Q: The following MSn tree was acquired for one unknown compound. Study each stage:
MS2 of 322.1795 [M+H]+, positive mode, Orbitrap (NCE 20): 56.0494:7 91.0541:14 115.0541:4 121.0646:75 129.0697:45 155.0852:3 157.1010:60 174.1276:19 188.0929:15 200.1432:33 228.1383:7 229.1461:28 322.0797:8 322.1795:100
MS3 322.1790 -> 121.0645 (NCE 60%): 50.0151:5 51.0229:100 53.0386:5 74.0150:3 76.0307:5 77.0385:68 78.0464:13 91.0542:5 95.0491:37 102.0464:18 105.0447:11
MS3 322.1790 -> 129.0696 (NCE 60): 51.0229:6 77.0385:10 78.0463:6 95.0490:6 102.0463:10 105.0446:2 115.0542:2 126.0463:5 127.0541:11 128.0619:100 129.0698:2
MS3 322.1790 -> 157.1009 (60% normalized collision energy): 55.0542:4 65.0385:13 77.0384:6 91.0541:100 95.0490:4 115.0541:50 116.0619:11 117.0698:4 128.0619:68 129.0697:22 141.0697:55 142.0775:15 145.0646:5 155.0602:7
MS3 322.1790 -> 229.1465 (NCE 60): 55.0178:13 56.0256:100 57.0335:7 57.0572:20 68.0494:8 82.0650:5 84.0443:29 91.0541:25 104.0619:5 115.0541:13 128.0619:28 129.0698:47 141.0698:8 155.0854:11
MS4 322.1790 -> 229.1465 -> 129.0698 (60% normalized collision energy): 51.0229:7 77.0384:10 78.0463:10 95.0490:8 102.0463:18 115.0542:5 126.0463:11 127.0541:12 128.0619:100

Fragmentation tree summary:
C21H24NO2+ -(C13H15NO)-> C8H9O+
C21H24NO2+ -(C11H15NO2)-> C10H9+
C21H24NO2+ -(C9H11NO2)-> C12H13+
C21H24NO2+ -(C6H5O)-> C15H19NO+ -(C5H10NO)-> C10H9+
Q: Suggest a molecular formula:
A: C21H23NO2
Q: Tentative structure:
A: c1ccc(OC(C)C(=O)N2CC3(CC(c4ccccc4)C3)C2)cc1
